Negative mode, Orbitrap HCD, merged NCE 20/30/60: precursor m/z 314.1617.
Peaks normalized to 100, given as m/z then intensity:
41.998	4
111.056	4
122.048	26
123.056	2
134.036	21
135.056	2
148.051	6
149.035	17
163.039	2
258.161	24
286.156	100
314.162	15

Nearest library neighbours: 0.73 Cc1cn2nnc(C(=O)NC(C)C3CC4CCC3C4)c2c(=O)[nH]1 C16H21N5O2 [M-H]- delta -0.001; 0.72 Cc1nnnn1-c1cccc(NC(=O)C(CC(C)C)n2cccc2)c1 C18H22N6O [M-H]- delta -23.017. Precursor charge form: [M-H]-. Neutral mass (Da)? 315.1695. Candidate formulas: C11H22ClN9 (+1.0 ppm), C16H21N5O2 (-1.7 ppm), C8H23ClFN9O (-2.7 ppm), C9H26FN7S2 (+4.6 ppm); 12 CHNOPSFCl formulas within 5 ppm. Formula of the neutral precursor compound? C16H21N5O2. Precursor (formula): C16H20N5O2-. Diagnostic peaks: 41.998 = cyanate. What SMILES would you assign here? C1CCN(C(=O)c2nnn3cc(C)[nH]c(=O)c23)C1C1CCCC1.
